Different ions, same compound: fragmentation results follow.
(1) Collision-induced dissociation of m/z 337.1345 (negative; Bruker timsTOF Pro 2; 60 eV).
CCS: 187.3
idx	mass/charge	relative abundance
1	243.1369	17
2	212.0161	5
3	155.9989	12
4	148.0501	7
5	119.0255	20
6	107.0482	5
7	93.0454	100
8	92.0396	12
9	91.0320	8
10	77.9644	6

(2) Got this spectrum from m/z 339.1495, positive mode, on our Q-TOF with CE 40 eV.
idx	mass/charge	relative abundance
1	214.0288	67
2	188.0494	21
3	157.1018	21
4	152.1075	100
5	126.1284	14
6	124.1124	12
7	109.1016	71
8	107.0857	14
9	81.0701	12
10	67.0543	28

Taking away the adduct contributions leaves 338.1418 from 337.1345 as [M-H]-; 338.1422 from 339.1495 as [M+H]+.
- Composition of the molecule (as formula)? C15H22N4O3S
- Assigned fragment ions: from the [M-H]- precursor, 243.1369 C14H17N3O-, 155.9989 C5H4N2O2S-, 119.0255 C6H3N2O-, 93.0454 C5H5N2-, 92.0396 C5H4N2-
- Give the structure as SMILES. C1CCCC2CCN(C(=O)Nc3ccc(S(=O)(=O)NC)cn3)C12
- Assigned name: (3aR,7aR)-N-[5-(methylsulfamoyl)pyridin-2-yl]-octahydro-1H-indole-1-carboxamide
